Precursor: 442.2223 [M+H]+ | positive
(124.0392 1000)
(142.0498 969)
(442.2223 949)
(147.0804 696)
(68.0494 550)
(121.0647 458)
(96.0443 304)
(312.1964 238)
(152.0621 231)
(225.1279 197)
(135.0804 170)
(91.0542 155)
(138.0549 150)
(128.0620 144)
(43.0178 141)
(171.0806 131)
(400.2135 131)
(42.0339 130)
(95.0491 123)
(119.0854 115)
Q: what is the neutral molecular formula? C25H31NO6
MS2 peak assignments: 312.1964 C20H26NO2+; 152.0621 C12H8+; 147.0804 C10H11O+; 142.0498 C6H8NO3+; 124.0392 C6H6NO2+; 121.0647 C8H9O+; 96.0443 C5H6NO+; 68.0494 C4H6N+
Class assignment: Steroids and steroid derivatives / Pregnane steroids
Notes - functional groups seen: ester, ketone, alcohol, steroid-type tetracycle
Propose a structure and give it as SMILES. CC(=O)OCC(=O)C12N=C(C)OC1CC1C3CCC4=CC(=O)C=CC4(C)C3C(O)CC12C
Library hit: Deflazacort
MS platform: Orbitrap ID-X, MSn scans merged into one pseudo-MS2
Which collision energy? merged NCE 20/40/45/60
